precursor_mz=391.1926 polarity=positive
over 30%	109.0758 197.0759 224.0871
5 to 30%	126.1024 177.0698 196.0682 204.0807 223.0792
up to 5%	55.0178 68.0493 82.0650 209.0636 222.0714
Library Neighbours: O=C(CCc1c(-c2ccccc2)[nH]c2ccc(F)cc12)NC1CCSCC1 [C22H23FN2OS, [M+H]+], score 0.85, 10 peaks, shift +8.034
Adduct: [M+H]+
Formula: C23H23FN4O
Fragments: 224.0871 C15H11FN+; 223.0792 C15H10FN+; 222.0714 C15H9FN+; 204.0807 C15H10N+; 177.0698 C14H9+; 126.1024 C6H12N3+; 109.0758 C6H9N2+
Rdbe: 14
Name: 3-(5-fluoro-2-phenyl-1H-indol-3-yl)-N-[2-(1-methyl-1H-pyrazol-4-yl)ethyl]propanamide
Smiles: Cn1cc(CCNC(=O)CCc2c(-c3ccccc3)[nH]c3ccc(F)cc23)cn1
Instrument: Orbitrap ID-X
Collision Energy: 60% (normalized)
